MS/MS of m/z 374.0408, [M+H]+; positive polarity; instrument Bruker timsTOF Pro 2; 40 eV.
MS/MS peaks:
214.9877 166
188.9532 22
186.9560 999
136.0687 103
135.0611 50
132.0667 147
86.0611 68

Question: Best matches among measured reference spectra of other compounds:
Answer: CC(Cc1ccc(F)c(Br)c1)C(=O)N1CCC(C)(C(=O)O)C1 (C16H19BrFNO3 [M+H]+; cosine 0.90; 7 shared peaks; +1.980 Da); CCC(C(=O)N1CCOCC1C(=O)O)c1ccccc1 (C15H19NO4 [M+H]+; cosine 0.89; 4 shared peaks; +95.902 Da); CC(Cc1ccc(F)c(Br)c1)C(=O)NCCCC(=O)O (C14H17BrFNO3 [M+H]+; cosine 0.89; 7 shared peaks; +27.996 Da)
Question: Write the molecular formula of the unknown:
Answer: C15H17BrFNO4
Question: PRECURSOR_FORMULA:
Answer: C15H18BrFNO4+
Question: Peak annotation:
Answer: 214.9877 C9H9BrF+; 186.9560 C7H5BrF+; 136.0687 C9H9F+; 132.0667 C5H10NO3+; 86.0611 C4H8NO+
Question: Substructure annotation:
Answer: carboxylic acid; amide; benzene ring; morpholine; aryl fluoride; aryl bromide
Question: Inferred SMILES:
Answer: CC(Cc1ccc(F)c(Br)c1)C(=O)N1CCOC(C(=O)O)C1
